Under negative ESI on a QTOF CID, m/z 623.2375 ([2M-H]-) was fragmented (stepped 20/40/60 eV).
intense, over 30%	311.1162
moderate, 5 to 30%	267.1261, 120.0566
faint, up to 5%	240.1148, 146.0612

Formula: C16H16N4O3
Smiles: N1(C(=O)c2cccc(C(=O)O)c2)CCN(c2cnccn2)CC1
